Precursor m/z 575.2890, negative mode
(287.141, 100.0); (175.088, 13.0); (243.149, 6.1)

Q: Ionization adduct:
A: [2M-H]-
Q: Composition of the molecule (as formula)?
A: C16H20N2O3
Q: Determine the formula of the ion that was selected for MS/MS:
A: C32H39N4O6-
Q: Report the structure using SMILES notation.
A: C(=O)(NC1CC2CC(C(=O)O)CC21)c1cc(C)c(C)cn1
Q: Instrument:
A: Bruker timsTOF Pro 2
Q: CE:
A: 20/40/60 eV combined
Q: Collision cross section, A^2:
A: 232.4
